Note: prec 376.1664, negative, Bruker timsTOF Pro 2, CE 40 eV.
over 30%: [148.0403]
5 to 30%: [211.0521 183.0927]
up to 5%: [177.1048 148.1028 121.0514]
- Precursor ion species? [M-H]-
- formula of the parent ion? C22H22N3O3-
- Major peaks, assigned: 211.0521 C12H7N2O2-; 183.0927 C12H11N2-; 148.0403 C8H6NO2-
- Fragment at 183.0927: C12H11N2-
- Interpret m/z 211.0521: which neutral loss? C10H15NO
- Molecular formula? C22H23N3O3
- Anyone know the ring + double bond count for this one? 13
- SMILES: COc1ccc(NC(=O)C2CCOC2c2cnn(-c3ccccc3)c2)c(C)c1
